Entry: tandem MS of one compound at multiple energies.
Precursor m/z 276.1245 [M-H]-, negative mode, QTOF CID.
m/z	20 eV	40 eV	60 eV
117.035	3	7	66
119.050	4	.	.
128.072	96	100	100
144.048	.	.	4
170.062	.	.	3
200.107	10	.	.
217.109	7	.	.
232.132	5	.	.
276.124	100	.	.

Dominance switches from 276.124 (C15H18NO4-) to 128.072 (C6H10NO2-) across the collision energy range.
formula	C15H19NO4
smiles	N1(C(=O)C(OC)c2ccccc2)CCCCC1C(=O)O
name	1-(2-methoxy-2-phenylacetyl)piperidine-2-carboxylic acid
